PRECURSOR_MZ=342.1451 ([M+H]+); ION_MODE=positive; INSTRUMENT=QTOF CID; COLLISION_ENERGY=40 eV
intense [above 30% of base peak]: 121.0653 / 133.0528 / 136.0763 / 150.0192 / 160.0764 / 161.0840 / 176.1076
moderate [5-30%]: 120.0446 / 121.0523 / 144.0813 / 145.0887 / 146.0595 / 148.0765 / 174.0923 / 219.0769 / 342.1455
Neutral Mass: 341.1376
Fragments: 176.1076 C11H14NO+; 161.0840 C10H11NO+; 136.0763 C8H10NO+
Formula: C18H19N3O4
Rdbe: 11
Smiles: c1cc(C(=O)NC2CCN(c3ccccc3OC)C2)ccc1[N+](=O)[O-]
